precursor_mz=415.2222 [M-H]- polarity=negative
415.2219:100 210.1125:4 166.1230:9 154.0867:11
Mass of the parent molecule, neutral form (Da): 416.2311. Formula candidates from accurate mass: C14H31F3N8OS (+0.3 ppm), C12H34ClN10O2P (+0.6 ppm), C23H32N2O5 (-4.0 ppm), C15H34ClFN6O4 (-4.6 ppm); 40 CHNOPSFCl formulas within 5 ppm. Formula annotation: C23H32N2O5. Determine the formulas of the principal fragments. 210.1125 C11H16NO3-, 166.1230 C10H16NO-, 154.0867 C8H12NO2-. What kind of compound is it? Carboxylic acids and derivatives / Amino acids, peptides, and analogues. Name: Ramipril (Altace). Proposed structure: N1(C(=O)C(C)NC(CCc2ccccc2)C(=O)OCC)C(C(=O)O)CC2CCCC21. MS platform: Orbitrap ID-X. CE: 20% (normalized).
